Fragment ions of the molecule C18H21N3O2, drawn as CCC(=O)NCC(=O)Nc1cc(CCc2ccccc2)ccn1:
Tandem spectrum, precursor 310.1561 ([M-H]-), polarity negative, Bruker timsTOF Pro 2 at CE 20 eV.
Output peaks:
197.109; 999 | 254.131; 415 | 310.156; 310 | 112.040; 245 | 237.104; 61.
Collision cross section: 188.3
